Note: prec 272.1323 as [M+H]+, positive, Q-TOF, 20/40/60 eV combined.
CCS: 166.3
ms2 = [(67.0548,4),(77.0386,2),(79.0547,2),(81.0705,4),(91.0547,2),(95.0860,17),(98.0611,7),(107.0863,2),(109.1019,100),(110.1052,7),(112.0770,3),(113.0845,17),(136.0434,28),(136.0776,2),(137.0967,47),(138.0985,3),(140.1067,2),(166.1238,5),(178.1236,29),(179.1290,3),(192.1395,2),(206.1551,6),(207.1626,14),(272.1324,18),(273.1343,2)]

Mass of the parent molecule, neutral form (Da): 271.1242. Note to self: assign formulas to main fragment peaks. 178.1236 C11H16NO+; 137.0967 C9H13O+; 109.1019 C8H13+. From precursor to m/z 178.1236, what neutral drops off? C2H6O2S. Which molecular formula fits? C13H21NO3S. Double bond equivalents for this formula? 4. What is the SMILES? CN(C(=O)CC1CC2CCC1C2)C1CS(=O)(=O)C1. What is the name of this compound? 2-{bicyclo[2.2.1]heptan-2-yl}-N-(1,1-dioxo-1lambda6-thietan-3-yl)-N-methylacetamide.
